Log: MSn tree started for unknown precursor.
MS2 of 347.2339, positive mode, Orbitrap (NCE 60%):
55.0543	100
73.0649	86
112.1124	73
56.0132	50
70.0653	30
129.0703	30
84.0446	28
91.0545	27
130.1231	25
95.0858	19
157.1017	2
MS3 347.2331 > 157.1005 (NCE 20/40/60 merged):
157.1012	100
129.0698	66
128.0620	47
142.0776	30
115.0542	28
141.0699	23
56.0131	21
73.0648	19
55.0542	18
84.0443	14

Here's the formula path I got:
C20H31N2O3+ -(C8H18N2O3)-> C12H13+
Question: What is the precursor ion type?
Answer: [M+H]+
Question: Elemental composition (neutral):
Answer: C20H30N2O3
Question: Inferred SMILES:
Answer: CC1CN(C(=O)NCC2(c3ccccc3)CCOCC2)CC(C)(C)O1
